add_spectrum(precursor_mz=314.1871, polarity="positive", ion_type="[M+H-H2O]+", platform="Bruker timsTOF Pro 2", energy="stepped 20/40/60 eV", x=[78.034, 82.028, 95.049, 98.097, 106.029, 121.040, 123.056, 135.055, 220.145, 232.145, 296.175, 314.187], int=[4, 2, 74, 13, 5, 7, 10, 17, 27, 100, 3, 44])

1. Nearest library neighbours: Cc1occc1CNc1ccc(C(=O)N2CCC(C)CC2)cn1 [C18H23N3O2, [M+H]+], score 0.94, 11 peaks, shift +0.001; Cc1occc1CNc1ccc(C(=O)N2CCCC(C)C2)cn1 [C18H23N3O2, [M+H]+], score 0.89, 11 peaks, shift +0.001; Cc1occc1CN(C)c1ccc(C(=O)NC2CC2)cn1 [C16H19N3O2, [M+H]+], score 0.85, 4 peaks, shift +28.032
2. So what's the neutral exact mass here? 331.1896
3. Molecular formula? C18H25N3O3
4. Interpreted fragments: 232.145 C13H18N3O+, 135.055 C7H7N2O+, 95.049 C6H7O+
5. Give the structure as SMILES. CCC(O)CN1CCN(C(=O)C(C)Oc2ccccc2C#N)CC1
6. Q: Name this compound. 2-({1-[4-(2-hydroxybutyl)piperazin-1-yl]-1-oxopropan-2-yl}oxy)benzonitrile
